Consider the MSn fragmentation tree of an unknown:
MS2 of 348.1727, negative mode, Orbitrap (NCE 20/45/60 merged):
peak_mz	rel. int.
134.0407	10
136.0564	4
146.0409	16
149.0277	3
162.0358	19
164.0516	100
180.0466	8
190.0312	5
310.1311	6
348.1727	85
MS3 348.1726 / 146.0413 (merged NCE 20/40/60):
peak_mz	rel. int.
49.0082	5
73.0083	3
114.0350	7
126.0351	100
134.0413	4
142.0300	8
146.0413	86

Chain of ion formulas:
C18H23FN3O3-, minus C9H18N2O3 gives C9H5FN-
ADDUCT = [M-H]-
FORMULA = C18H24FN3O3
SMILES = CC1(C)CN(CCNC(=O)C2CC(=O)Nc3cc(F)ccc32)CCO1
